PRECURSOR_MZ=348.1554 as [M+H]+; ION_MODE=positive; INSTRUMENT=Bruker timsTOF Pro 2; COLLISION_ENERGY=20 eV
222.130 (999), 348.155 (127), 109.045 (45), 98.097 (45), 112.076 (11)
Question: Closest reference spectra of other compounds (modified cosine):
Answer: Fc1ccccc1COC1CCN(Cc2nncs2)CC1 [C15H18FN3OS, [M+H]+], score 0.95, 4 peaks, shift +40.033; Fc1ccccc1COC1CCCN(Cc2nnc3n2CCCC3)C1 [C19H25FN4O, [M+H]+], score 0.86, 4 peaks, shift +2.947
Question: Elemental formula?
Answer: C18H22FN3OS
Question: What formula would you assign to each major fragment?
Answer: 222.130 C13H17FNO+; 109.045 C7H6F+; 98.097 C6H12N+
Question: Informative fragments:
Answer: 109.045 = fluorobenzyl
Question: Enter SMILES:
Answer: Fc1ccccc1COC1CCN(Cc2nnc(C3CC3)s2)CC1
